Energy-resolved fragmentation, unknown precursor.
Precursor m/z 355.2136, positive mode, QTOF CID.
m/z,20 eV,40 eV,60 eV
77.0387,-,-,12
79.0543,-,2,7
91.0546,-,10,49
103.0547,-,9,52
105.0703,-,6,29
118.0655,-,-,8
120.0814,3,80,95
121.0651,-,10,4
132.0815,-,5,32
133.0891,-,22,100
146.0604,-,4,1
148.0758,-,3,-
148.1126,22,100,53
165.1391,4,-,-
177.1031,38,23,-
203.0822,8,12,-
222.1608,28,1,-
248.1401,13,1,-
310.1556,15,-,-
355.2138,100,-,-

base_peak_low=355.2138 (C20H27N4O2+); base_peak_high=133.0891 (C9H11N+)
How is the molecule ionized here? [M+H]+
Assign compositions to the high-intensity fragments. 310.1556 C18H20N3O2+; 248.1401 C13H18N3O2+; 222.1608 C12H20N3O+; 203.0822 C11H11N2O2+; 177.1031 C10H13N2O+; 148.1126 C10H14N+; 133.0891 C9H11N+; 132.0815 C9H10N+
Identify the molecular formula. C20H26N4O2
Any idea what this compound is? 2-[(benzylcarbamoyl)amino]-N-[2-(dimethylamino)-1-phenylethyl]acetamide
Structure, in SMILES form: CN(C)CC(NC(=O)CNC(=O)NCc1ccccc1)c1ccccc1
